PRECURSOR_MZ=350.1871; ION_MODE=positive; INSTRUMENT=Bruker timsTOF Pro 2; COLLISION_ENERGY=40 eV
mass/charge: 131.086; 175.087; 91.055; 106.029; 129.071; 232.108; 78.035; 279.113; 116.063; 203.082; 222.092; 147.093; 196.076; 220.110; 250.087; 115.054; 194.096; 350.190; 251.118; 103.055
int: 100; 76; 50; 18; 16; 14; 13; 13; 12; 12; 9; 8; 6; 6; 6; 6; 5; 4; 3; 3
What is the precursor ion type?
[M+H]+
What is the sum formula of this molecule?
C21H23N3O2
Enter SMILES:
O=C(c1cccc(C(=O)N2CCCC2c2ccccc2)n1)N1CCCC1
